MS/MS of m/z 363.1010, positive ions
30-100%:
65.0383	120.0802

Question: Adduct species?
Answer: [M+H]+
Question: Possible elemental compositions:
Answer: C17H18N2O5S (+0.2 ppm), C25H14O3 (-1.6 ppm), C17H16ClFN4O2 (-2.4 ppm), C11H19N6O4PS (+3.1 ppm), C18H19O6P (+5.0 ppm); 64 CHNOPSFCl formulas within 5 ppm
Question: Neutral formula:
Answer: C17H18N2O5S
Question: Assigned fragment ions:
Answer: 120.0802 C8H10N+
Question: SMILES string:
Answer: C(=O)(O)C(Cc1ccccc1)NS(=O)(=O)c1ccc(NC(C)=O)cc1
Question: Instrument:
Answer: Orbitrap ID-X
Question: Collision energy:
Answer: 60% (normalized)
